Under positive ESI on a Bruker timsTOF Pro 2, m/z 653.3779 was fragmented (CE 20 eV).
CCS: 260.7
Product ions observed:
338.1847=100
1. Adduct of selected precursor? [2M+Na]+
2. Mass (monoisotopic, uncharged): 315.1947
3. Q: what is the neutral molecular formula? C18H25N3O2
